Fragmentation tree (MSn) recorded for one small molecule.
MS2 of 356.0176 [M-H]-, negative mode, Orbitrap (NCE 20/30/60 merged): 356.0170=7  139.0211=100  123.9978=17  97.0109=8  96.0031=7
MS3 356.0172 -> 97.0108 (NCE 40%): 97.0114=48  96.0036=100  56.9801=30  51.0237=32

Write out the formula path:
C15H15ClNO3S2- -(C10H10ClNO3S)-> C5H5S-
{"formula": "C15H16ClNO3S2", "smiles": "CC(=O)c1ccc(CCNS(=O)(=O)c2cccc(Cl)c2C)s1"}
